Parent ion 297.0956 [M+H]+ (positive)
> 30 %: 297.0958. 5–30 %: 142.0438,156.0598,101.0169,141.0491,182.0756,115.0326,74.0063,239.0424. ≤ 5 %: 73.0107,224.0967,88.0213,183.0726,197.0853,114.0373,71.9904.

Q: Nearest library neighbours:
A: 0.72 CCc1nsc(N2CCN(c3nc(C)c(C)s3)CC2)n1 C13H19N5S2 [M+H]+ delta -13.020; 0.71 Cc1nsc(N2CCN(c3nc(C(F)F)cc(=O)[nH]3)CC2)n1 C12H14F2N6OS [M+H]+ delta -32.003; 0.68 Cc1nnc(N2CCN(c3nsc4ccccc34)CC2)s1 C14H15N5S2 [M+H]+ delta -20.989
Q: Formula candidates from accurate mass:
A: C11H8N10O (+0.2 ppm), C11H16N6S2 (+1.8 ppm), C16H10F2N4 (+3.3 ppm), C10H17F5O2S (+4.7 ppm); 44 CHNOPSFCl formulas within 10 ppm
Q: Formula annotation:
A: C11H16N6S2
Q: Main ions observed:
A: 182.0756 C8H12N3S+, 156.0598 C6H10N3S+, 142.0438 C5H8N3S+, 141.0491 C6H9N2S+, 101.0169 C3H5N2S+
Q: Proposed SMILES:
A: Cc1nsc(N2CCN(c3nc(C)ns3)C(C)C2)n1
Q: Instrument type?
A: Bruker timsTOF Pro 2
Q: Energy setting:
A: stepped 20/40/60 eV
Q: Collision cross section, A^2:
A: 167.6
